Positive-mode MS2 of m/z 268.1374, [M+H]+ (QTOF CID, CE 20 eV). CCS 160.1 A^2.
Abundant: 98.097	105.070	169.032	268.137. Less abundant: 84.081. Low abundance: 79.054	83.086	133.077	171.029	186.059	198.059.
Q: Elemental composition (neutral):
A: C14H21NO2S
Q: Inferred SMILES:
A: Cc1ccc(S(=O)(=O)N2CCCC(C)C2)cc1C
